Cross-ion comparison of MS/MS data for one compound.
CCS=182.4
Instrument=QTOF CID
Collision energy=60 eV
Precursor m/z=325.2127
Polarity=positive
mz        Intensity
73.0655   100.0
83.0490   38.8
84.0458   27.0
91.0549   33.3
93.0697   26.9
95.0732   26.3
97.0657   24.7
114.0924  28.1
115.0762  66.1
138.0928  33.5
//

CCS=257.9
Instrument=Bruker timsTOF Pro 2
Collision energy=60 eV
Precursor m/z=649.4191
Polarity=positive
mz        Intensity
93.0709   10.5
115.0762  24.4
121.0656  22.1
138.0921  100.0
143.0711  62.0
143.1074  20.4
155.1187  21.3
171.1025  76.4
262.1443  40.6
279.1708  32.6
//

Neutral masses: 324.2054 from 325.2127 as [M+H]+; 324.2059 from 649.4191 as [2M+H]+.
Empirical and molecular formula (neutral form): C17H28N2O4. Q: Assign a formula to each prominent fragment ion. from the [2M+H]+ precursor, 279.1708 C15H23N2O3+, 262.1443 C15H20NO3+, 171.1025 C9H15O3+, 143.0711 C7H11O3+, 138.0921 C8H12NO+. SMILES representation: CCOC(=O)CC(C)(C)CC(=O)NC1CCC(=O)NC1C1CC1.
